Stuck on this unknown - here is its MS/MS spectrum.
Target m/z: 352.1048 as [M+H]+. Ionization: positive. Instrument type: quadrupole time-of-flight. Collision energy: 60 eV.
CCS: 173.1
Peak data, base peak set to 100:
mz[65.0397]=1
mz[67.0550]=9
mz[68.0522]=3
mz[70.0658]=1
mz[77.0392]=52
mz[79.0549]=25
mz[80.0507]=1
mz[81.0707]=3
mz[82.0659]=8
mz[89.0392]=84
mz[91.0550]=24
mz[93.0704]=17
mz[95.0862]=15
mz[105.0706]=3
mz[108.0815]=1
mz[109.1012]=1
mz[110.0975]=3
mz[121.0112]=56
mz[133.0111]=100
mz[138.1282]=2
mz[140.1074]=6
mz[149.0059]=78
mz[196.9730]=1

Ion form [M+H]+; neutral M computed as 352.1048 - 1.0073 = 351.0975.
Exam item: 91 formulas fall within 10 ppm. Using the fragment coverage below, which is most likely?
C12H16F3N5O2S -0.4 ppm, 97%
C13H20F2N3O2PS -1.9 ppm, 97%
C15H15F2N5OS +2.8 ppm, 97%
C17H21NO3S2 +3.5 ppm, 97%
Tie-break: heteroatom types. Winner C17H21NO3S2 (+3.5 ppm, RDBE 8); runner-up C12H16F3N5O2S needs more element kinds.
Subformula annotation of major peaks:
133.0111 C8H5S+, loss of C9H17NO3S
93.0704 C7H9+, loss of C10H13NO3S2
91.0550 C7H7+, loss of C10H15NO3S2
79.0549 C6H7+, loss of C11H15NO3S2
77.0392 C6H5+, loss of C11H17NO3S2; phenyl
Hence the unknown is O=S(=O)(NCC1CCOC2(CCC2)C1)c1csc2ccccc12, corresponding to C17H21NO3S2.
